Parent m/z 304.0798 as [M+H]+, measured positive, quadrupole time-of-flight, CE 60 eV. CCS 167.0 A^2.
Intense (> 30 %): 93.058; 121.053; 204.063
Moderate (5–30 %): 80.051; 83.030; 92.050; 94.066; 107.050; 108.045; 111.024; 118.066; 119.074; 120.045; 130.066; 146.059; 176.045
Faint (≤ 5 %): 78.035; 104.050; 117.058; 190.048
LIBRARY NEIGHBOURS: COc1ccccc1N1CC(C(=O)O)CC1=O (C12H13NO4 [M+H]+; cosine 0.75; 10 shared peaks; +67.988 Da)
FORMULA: C13H12F3NO4
FRAGMENTS: 204.063 C9H9F3NO+, 176.045 C8H7F3O+, 146.059 C9H8NO+, 94.066 C6H8N+, 83.030 C2H5F2O+
SMILES: O=C(O)C1CC(=O)N(c2ccc(OCC(F)(F)F)cc2)C1
